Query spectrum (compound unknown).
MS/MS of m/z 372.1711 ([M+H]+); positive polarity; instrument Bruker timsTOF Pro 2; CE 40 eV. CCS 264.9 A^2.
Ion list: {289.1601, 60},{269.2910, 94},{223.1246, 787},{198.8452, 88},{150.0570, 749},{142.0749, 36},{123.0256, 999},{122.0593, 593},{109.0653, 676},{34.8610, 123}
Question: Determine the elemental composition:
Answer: C20H22FN3O3
Question: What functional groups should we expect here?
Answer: amide, benzene ring, pyridine, aryl fluoride
Question: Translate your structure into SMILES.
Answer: c1cccc(F)c1C(=O)N1CCCN(C(=O)c2cc(CC)c[nH]c2=O)CC1
